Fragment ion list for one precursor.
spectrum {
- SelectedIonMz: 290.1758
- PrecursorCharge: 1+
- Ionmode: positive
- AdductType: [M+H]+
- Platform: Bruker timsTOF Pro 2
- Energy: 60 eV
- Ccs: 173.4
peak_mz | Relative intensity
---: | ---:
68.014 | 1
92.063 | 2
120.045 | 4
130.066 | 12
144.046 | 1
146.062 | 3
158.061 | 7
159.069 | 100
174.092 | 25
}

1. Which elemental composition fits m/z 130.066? C9H8N+
2. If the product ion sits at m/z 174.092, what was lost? C6H12O2
3. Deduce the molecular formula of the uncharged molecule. C17H23NO3
4. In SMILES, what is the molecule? CCc1cc(OCC(O)COC(C)C)c2ccccc2n1
